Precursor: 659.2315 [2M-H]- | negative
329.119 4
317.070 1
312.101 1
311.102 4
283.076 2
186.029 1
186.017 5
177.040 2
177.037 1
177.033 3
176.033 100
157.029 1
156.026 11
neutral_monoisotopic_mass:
330.1191
Give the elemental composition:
C15H17F3N2O3
Structural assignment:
CC(NC(=O)C1CCC1)C(=O)Nc1cc(C(F)(F)F)ccc1O
Instrument:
Bruker timsTOF Pro 2
Collision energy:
60 eV
Collision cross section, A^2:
243.8
